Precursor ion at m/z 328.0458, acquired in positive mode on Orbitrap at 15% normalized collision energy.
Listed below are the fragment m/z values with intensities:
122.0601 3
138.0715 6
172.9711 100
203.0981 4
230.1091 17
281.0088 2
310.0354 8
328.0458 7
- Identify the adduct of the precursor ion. [M+H]+
- MolecularFormula: C13H15BrFN3O
- MS2 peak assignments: 310.0354 C13H14BrFN3+; 230.1091 C13H13FN3+; 172.9711 C5H6BrN2+; 138.0715 C8H9FN+
- RDB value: 7
- Propose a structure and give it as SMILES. Cn1ncc(Br)c1CNCC(O)c1ccccc1F
